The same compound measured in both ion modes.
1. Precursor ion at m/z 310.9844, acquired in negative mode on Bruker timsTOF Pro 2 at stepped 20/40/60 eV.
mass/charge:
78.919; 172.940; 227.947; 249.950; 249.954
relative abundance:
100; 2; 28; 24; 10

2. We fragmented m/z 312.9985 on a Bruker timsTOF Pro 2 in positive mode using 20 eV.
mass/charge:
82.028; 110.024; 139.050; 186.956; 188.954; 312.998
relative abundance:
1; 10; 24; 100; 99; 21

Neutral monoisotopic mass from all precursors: 311.9917 from 310.9844 as [M-H]-, 311.9912 from 312.9985 as [M+H]+.
{"formula": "C12H10BrFN2O2", "fragments": "from the [M+H]+ precursor, 186.956 C7H5BrF+, 139.050 C6H7N2O2+, 110.024 C5H4NO2+", "smiles": "Cc1cc(C(=O)NCc2cc(Br)ccc2F)on1"}
